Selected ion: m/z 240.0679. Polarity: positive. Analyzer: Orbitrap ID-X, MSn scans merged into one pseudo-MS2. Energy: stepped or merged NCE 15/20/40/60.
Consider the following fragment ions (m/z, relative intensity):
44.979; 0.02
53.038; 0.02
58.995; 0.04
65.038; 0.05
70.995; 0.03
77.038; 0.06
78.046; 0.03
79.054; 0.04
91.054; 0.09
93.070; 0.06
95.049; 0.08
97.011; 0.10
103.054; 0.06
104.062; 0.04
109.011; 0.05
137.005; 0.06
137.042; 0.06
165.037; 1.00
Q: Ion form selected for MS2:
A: [M+H]+
Q: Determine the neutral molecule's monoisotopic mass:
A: 239.0616
Q: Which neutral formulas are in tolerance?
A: C8H11F2NO5 (+0.4 ppm), C6H14ClN5OS (-0.6 ppm), C11H13NO3S (-4.1 ppm); 5 CHNOPSFCl formulas within 5 ppm
Q: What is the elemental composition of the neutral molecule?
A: C11H13NO3S
Q: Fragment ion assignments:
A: 165.037 C9H9OS+; 137.042 C8H9S+; 137.005 C7H5OS+; 109.011 C6H5S+; 97.011 C5H5S+
Q: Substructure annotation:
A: carboxylic acid, amide, thiophene
Q: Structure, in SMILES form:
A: O=C(O)CNC(=O)c1cc2c(s1)CCCC2
